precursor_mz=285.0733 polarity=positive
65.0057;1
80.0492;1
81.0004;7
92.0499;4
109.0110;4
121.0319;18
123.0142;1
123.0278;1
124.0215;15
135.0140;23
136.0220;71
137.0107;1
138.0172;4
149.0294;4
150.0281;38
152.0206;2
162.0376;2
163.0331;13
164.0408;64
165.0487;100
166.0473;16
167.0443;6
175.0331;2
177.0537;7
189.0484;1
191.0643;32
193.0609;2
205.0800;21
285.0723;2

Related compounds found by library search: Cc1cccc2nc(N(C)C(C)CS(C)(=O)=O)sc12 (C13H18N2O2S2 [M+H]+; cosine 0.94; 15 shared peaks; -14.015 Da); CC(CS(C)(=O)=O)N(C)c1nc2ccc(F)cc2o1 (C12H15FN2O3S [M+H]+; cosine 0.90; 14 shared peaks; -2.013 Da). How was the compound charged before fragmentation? [M+H]+. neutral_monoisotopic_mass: 284.0653. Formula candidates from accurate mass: C7H11F3N6OS (-2.4 ppm), C12H16N2O2S2 (+2.5 ppm), C9H12ClF3N4O (+3.0 ppm), C8H14ClFN4O4 (-9.6 ppm); 46 CHNOPSFCl formulas within 10 ppm. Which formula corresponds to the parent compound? C12H16N2O2S2. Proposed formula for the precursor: C12H17N2O2S2+. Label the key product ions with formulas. 165.0487 C8H9N2S+; 164.0408 C8H8N2S+; 136.0220 C7H6NS+. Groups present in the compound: sulfone; benzene ring; thiazole. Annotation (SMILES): CC(CS(C)(=O)=O)N(C)c1nc2ccccc2s1. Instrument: Bruker timsTOF Pro 2. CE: 40 eV. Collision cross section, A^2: 156.9.
